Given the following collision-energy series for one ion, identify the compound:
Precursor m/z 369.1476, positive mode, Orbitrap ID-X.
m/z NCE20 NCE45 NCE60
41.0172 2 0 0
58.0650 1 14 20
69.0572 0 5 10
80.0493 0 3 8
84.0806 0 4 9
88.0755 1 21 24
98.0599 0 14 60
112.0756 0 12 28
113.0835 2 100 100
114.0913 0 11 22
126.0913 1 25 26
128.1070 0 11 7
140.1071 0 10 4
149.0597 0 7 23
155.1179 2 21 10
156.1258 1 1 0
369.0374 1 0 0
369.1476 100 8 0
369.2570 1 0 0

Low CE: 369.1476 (C17H25N2O5S+) most intense. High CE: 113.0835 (C6H11NO+) most intense.
Precursor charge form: [M+H]+. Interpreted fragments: 155.1179 C8H15N2O+, 149.0597 C9H9O2+, 128.1070 C7H14NO+, 126.0913 C7H12NO+, 114.0913 C6H12NO+, 113.0835 C6H11NO+, 112.0756 C6H10NO+, 98.0599 C5H8NO+. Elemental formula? C17H24N2O5S. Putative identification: 2,3-dimethyl-5-({4-methyl-octahydro-2H-pyrido[4,3-b][1,4]oxazin-6-yl}sulfonyl)benzoic acid. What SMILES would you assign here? Cc1cc(S(=O)(=O)N2CCC3OCCN(C)C3C2)cc(C(=O)O)c1C.
